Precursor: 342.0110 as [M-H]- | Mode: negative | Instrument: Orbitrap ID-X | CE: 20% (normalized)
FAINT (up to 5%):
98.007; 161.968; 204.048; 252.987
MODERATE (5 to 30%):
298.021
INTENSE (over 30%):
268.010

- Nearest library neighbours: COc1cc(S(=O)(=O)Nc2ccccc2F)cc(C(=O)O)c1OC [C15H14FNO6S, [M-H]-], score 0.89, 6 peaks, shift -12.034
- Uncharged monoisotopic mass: 343.0184
- Molecular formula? C13H13NO6S2
- Write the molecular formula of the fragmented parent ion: C13H12NO6S2-
- Unsaturation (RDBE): 8
- Which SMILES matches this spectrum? O=C(O)c1cc(S(=O)(=O)Nc2ccsc2)cc(OC)c1OC
- Compound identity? 2,3-dimethoxy-5-[(thiophen-3-yl)sulfamoyl]benzoic acid
